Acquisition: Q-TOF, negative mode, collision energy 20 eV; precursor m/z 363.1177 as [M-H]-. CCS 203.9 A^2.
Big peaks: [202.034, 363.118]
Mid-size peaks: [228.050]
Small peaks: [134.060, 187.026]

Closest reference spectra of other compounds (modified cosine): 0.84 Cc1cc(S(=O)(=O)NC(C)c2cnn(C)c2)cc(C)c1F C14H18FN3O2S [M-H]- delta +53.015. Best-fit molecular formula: C16H15F3N6O. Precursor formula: C16H14F3N6O-. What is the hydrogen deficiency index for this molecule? 11. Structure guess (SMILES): Oc1ccccc1N1CCN(c2ccc3nnc(C(F)(F)F)n3n2)CC1.
